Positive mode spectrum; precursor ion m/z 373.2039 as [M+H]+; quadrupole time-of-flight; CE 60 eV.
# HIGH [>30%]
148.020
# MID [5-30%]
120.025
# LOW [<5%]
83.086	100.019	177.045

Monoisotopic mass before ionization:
372.1962
What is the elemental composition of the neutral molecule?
C20H25FN4O2
Can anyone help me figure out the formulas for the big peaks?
148.020 C8H3FNO+; 120.025 C7H3FN+
What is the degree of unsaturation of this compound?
10
Structure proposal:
N#Cc1cc(C(=O)N2CCC(NC(=O)NC3CCCCC3)CC2)ccc1F
